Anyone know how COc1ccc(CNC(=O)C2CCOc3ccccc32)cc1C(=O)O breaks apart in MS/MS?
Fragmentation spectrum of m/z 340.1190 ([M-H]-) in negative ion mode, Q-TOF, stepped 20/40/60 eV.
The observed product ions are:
119.0500: 426 / 133.0660: 183 / 176.0718: 244 / 266.1190: 999 / 294.1142: 39 / 296.1302: 237 / 340.1196: 120
Ion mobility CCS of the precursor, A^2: 184.3
